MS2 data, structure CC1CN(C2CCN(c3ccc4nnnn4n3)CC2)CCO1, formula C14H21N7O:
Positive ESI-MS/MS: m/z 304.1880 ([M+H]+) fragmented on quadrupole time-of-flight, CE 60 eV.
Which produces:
>30%: m/z 94.066, 126.092, 93.046, 82.066, 80.051, 77.040, 93.058, 94.041
